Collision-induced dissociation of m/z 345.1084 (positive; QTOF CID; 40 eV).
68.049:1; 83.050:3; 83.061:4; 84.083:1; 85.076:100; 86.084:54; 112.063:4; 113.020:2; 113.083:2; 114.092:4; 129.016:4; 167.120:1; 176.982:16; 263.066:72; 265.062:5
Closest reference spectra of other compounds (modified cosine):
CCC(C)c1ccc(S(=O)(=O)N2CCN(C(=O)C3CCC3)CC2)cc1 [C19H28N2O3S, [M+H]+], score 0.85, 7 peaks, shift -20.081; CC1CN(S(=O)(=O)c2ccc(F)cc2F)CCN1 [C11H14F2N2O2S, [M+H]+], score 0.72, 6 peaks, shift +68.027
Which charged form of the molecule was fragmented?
[M+H]+
So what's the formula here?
C15H18F2N2O3S
Assign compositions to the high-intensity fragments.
263.066 C10H13F2N2O2S+, 86.084 C4H10N2+, 85.076 C4H9N2+
Structure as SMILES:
C=CCCC(=O)N1CCN(S(=O)(=O)c2ccc(F)cc2F)CC1
